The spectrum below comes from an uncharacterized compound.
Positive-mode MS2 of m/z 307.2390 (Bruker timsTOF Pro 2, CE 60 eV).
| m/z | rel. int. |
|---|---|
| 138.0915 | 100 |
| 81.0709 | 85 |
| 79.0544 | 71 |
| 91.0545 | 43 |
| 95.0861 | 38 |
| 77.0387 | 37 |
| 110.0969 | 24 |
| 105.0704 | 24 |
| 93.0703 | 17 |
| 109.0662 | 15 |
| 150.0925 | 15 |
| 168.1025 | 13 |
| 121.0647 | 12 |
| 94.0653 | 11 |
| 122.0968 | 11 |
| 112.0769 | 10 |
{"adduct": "[M+H]+", "formula": "C18H30N2O2", "smiles": "O=C(NCCC1=CCCCCC1)N1CCC2(CCOCC2)C1"}
